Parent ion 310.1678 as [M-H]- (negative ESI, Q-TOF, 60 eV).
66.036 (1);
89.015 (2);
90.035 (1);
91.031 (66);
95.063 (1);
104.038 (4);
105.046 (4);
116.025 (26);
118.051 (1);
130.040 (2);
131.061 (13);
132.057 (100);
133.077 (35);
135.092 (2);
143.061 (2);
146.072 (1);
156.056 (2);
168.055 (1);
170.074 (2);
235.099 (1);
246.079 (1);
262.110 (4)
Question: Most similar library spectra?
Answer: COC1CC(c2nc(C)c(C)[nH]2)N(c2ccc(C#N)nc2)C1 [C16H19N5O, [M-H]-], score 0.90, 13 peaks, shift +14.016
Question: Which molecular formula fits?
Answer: C17H21N5O
Question: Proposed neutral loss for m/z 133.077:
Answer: C9H11N3O
Question: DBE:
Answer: 10
Question: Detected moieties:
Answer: methoxy, nitrile, pyridine, pyrrolidine, imidazole
Question: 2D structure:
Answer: COC1CC(c2nc(C)c(C)[nH]2)N(c2ccc(C#N)c(C)n2)C1
